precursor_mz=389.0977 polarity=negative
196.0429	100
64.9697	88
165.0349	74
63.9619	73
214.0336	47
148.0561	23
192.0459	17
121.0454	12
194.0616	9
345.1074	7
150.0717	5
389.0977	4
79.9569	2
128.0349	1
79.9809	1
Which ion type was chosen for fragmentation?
[M-H]-
MONOISOTOPIC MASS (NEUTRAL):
390.1050
Formula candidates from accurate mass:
C19H19FN2O4S (+0.1 ppm), C11H23FN4O6S2 (+1.7 ppm), C18H18N2O8 (-3.4 ppm), C17H24FO5PS (-4.2 ppm), C14H28ClO6PS (+4.4 ppm); 88 CHNOPSFCl formulas within 5 ppm
Give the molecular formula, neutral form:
C19H19FN2O4S
PRECURSOR_FORMULA:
C19H18FN2O4S-
Major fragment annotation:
196.0429 C9H10NO2S-; 64.9697 HO2S-; 63.9619 O2S-
What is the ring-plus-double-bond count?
11
Which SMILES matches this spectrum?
O=C(O)c1cc(F)cc2c1CN(S(=O)(=O)N1CCc3ccccc3C1)CC2
Best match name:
6-fluoro-2-(1,2,3,4-tetrahydroisoquinoline-2-sulfonyl)-1,2,3,4-tetrahydroisoquinoline-8-carboxylic acid
Which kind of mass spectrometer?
Orbitrap ID-X
CE:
30% (normalized)
